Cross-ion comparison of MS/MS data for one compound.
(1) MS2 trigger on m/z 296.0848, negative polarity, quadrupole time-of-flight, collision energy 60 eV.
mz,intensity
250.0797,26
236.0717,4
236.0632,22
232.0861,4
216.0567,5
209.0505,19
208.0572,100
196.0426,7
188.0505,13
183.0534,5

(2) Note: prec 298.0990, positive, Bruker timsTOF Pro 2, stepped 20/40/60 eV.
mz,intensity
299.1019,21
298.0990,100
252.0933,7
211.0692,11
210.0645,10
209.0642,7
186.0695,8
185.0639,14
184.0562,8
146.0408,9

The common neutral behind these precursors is 297.0921 from 296.0848 as [M-H]-, 297.0917 from 298.0990 as [M+H]+.
FORMULA: C16H12FN3O2
FRAGMENTS: from the [M+H]+ precursor, 252.0933 C15H11FN3+; 184.0562 C12H7FN+; 146.0408 C9H5FN+
SMILES: n1(C)nccc1C=Cc1cc(C(=O)O)c2ccc(F)cc2n1
